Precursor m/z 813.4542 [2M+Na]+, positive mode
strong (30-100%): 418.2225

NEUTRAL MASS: 395.2321
FORMULA: C22H29N5O2
RDBE: 11
INSTRUMENT: Bruker timsTOF Pro 2
COLLISION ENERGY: stepped 20/40/60 eV
CCS: 276.7
